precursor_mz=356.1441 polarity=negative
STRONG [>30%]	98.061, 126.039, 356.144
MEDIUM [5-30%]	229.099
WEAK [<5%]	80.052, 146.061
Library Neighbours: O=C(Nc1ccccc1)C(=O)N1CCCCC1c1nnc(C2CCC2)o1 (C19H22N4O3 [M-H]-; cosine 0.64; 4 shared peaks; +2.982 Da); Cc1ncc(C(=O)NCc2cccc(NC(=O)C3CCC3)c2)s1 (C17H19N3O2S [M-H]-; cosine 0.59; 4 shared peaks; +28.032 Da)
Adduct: [M-H]-
Neutral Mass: 357.1511
Formula: C19H23N3O2S
Rdbe: 10
Smiles: CCCc1ncc(C(=O)Nc2ccc(CN(C(C)=O)C3CC3)cc2)s1
Instrument: Bruker timsTOF Pro 2
Collision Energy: 20/40/60 eV combined
Ccs: 200.3
